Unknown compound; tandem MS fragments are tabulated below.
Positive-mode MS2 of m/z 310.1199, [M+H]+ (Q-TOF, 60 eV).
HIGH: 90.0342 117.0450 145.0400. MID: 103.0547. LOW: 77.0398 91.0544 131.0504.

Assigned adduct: [M+H]+. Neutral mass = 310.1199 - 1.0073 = 309.1126 Da.
Elemental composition C17H15N3O3 (+4.1 ppm, RDBE 12), picked from 39 formulas within 10 ppm.
Sub-formulas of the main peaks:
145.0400 C8H5N2O+, loss of C9H11NO2
117.0450 C7H5N2+, loss of C10H11NO3
103.0547 C8H7+, loss of C9H9N3O3
91.0544 C7H7+, loss of C10H9N3O3; benzyl/tropylium
77.0398 C6H5+, loss of C11H11N3O3; phenyl
Explained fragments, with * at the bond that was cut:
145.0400 *C(=O)c1cccc2cn[nH]c12
117.0450 *c1cccc2cn[nH]c12
103.0547 *CCc1cccc(*)c1
91.0544 *Cc1cccc(*)c1
Spectrum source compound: O=C(O)c1cccc(CCNC(=O)c2cccc3cn[nH]c23)c1, C17H15N3O3.
